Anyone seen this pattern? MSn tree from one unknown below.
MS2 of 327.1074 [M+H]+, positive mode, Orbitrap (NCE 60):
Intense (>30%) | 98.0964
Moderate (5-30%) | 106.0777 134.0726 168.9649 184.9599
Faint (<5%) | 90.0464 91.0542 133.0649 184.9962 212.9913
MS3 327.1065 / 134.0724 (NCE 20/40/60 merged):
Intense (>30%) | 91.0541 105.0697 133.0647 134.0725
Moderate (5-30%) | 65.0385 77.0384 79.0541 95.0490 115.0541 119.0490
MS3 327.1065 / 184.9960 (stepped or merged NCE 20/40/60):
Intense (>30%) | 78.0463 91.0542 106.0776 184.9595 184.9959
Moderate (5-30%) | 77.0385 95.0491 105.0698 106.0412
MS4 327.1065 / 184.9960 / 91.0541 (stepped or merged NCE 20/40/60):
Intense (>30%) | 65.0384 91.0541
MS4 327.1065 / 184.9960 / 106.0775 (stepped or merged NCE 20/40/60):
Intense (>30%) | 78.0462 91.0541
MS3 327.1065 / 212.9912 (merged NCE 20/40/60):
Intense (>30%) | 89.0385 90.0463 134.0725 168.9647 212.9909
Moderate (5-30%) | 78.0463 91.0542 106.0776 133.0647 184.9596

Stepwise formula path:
C15H24BrN2O+, minus C6H14BrN2 gives C9H10O+
C15H24BrN2O+, minus C7H14N2O gives C8H10Br+, minus CH3Br gives C7H7+
C15H24BrN2O+, minus C7H14N2O gives C8H10Br+, minus Br gives C8H10+
C15H24BrN2O+, minus C6H14N2 gives C9H10BrO+
Top-ranked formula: C15H23BrN2O. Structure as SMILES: C1(CNCc2cc(Br)ccc2OCC)CCNCC1. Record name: N-(5-bromo-2-ethoxybenzyl)-N-(4-piperidinylmethyl)amine.
